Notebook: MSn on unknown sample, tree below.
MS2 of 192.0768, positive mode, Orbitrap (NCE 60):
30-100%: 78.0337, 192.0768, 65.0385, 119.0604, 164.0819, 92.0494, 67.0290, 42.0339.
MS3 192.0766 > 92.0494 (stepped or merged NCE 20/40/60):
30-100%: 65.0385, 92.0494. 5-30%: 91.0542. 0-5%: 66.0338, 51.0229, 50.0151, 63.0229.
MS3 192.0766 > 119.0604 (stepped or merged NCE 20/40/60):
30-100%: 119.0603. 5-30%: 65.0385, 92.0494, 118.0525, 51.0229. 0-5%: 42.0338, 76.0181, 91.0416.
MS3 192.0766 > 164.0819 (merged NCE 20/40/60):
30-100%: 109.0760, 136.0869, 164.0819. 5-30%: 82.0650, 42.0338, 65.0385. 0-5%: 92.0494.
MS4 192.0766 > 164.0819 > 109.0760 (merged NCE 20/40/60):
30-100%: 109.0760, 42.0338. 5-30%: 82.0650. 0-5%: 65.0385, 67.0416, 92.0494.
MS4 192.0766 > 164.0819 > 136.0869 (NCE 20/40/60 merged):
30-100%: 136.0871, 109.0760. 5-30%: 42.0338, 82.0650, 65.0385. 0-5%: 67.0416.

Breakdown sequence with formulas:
C9H10N3O2+ -(CO)-> C8H10N3O+ -(C2HNO)-> C6H9N2+
C9H10N3O2+ -(CO)-> C8H10N3O+ -(CO)-> C7H10N3+
ADDUCT: [M+H]+
FORMULA: C9H9N3O2
SMILES: Cc1cc(C)n2ncc(C(=O)O)c2n1
NAME: 5,7-dimethylpyrazolo[1,5-a]pyrimidine-3-carboxylic acid
